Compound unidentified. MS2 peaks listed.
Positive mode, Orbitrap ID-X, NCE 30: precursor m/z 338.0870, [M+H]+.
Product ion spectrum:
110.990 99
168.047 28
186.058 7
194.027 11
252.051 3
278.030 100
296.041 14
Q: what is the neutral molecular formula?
C16H19NO3S2
Substructure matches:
ester; amide; thiophene
SMILES:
O=C(Nc1sc(C)c(CC)c1C(=O)OC(C)C)c1cccs1
